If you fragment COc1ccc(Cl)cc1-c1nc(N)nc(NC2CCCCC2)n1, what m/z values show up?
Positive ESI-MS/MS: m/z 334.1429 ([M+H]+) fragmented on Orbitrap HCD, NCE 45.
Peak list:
334.143 195 C16H21ClN5O+
319.119 33 C15H18ClN5O+
252.064 846 C10H11ClN5O+
237.041 999 C9H8ClN5O+
185.048 46
168.021 57
85.051 61
55.054 35 C4H7+
43.029 26
